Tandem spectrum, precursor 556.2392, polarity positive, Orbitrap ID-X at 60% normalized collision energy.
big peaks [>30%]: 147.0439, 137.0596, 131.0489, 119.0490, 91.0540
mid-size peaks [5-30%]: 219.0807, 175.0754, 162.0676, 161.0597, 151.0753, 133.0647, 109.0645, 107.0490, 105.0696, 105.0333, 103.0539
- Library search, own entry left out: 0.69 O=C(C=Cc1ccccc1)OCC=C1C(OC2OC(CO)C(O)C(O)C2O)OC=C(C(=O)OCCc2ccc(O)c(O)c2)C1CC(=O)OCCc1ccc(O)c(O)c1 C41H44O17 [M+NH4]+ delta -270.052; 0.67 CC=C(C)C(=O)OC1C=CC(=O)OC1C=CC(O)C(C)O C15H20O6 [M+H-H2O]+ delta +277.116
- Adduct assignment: [M+NH4]+
- Neutral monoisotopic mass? 538.2050
- Which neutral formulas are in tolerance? C30H35ClN2O3S (-0.6 ppm), C26H34O12 (+0.6 ppm), C22H38F4O6S2 (+1.5 ppm), C23H26F4N8O3 (-1.9 ppm); 229 CHNOPSFCl formulas within 5 ppm
- Elemental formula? C26H34O12
- What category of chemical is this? Carbohydrates and carbohydrate conjugates
- Structure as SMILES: COc1ccc(C(OC2OC(CO)C(O)C(O)C2O)C(CO)Oc2ccc(C=CCO)cc2OC)cc1O
